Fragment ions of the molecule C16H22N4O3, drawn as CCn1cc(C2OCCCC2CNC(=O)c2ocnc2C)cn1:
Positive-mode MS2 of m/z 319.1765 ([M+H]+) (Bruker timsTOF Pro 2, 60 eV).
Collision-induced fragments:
77.0396: 43 [C6H5+]
79.0550: 19 [C6H7+]
80.0503: 41 [C5H6N+]
81.0457: 95 [C4H5N2+]
82.0298: 99 [C4H4NO+]
93.0578: 21 [C6H7N+]
94.0659: 100 [C6H8N+]
95.0614: 17 [C5H7N2+]
104.0504: 19 [C7H6N+]
106.0536: 21 [C6H6N2+]
106.0664: 18 [C7H8N+]
107.0609: 36 [C6H7N2+]
107.0736: 17 [C7H9N+]
108.0815: 22
109.0769: 73 [C6H9N2+]
110.0244: 86 [C5H4NO2+]
119.0609: 36 [C7H7N2+]
121.0764: 49 [C7H9N2+]
135.0929: 26 [C8H11N2+]
149.1085: 35 [C9H13N2+]
